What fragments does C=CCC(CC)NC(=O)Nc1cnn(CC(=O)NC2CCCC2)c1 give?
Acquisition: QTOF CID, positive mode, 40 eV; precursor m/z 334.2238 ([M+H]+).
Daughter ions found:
122.035:100[C5H4N3O+] 167.057:73[C6H7N4O2+] 96.056:47[C4H6N3+] 139.062:30[C5H7N4O+] 149.046:22[C6H5N4O+] 110.036:14[C4H4N3O+] 235.119:10[C11H15N4O2+] 69.045:7[C3H5N2+] 184.084:6[C6H10N5O2+] 141.078:5[C5H9N4O+] 150.030:4[C6H4N3O2+] 83.086:4[C6H11+] 166.073:4[C6H8N5O+] 123.067:4[C5H7N4+] 221.140:3[C11H17N4O+] 69.071:3[C5H9+] 127.062:3[C4H7N4O+] 100.113:2[C6H14N+]
CCS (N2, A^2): 197.6
